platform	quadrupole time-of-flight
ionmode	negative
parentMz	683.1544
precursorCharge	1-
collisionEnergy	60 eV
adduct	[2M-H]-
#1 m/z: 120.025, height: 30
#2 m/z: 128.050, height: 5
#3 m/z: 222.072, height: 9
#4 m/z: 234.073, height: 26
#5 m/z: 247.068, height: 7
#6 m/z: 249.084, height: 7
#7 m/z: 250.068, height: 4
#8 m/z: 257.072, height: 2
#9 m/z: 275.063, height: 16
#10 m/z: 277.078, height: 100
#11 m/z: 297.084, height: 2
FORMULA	C18H12F2N2O3
SMILES	O=C(NC(C(=O)O)c1ccc(F)cc1F)c1ccc2ncccc2c1
